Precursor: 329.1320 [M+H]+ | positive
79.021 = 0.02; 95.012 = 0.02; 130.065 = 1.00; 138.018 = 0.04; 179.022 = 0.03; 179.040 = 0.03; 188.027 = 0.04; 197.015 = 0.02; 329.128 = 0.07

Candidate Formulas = C18H20N2O2S (+0.5 ppm), C17H22ClFO3 (+1.7 ppm), C8H18F2N8O2S (+1.8 ppm); 29 CHNOPSFCl formulas within 5 ppm
Formula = C18H20N2O2S
Fragments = 130.065 C9H8N+
Diagnostic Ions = 130.065 = indolylmethyl (quinolinium)
Rdbe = 10
Smiles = Cc1ccc(CNC(=O)CCSCc2c[nH]c3ccccc23)o1
Instrument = Orbitrap ID-X
Collision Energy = NCE 30
